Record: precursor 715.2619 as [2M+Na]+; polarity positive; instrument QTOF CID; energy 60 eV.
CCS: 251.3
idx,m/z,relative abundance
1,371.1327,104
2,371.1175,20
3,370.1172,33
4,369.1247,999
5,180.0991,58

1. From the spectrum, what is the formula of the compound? C18H22N2O3S
2. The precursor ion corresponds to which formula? C36H44N4NaO6S2+
3. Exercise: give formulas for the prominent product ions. 180.0991 C8H15NNaO2+
4. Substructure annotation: urea, benzene ring, morpholine, thiophene
5. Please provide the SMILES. O=C(NCc1csc2ccccc12)N1CCOC(C2CCCO2)C1
